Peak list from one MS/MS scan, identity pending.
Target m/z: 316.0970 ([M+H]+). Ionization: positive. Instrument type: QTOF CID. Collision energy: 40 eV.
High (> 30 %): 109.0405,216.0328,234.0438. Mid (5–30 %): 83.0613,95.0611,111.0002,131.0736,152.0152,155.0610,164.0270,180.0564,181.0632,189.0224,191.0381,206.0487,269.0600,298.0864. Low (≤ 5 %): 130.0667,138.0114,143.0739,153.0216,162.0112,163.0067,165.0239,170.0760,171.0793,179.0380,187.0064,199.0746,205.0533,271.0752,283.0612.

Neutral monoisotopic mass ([M+H]+): 316.0970 - 1.0073 = 315.0897 Da
Formula: C15H14ClN5O, +3.3 ppm, RDBE 11 (one of 53 candidates at 10 ppm).
Explaining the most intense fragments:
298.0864 C15H13ClN5+, loss of water (H2O)
234.0438 C11H9ClN3O+, loss of C4H6N2
216.0328 C11H7ClN3+, loss of C4H8N2O
109.0405 C5H5N2O+, loss of C10H10ClN3
83.0613 C4H7N2+, loss of C11H8ClN3O
Bond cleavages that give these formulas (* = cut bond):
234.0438 *C(=O)Nc1nn(-c2ccc(Cl)cc2)cc1C
109.0405 *C(=O)c1ccnn1C
83.0613 *c1ccnn1C
Compound: Cc1cn(-c2ccc(Cl)cc2)nc1NC(=O)c1ccnn1C; Formula: C15H14ClN5O
